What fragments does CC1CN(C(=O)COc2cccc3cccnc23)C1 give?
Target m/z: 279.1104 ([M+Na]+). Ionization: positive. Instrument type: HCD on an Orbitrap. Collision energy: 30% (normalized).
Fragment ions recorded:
- strong, >30%: 167.0340, 180.0419, 279.1104
- medium, 5-30%: 208.0369
- weak, <5%: 135.0651, 139.0500, 226.0970
